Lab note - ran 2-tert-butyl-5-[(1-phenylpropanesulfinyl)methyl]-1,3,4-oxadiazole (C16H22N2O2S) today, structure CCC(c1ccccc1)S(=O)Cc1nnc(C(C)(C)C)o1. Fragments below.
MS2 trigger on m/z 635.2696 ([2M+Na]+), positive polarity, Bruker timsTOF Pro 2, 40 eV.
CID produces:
210.044 (30), 211.051 (100, C7H12N2NaO2S+), 213.048 (6, C12H9N2S+)
Ion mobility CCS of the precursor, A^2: 254.7
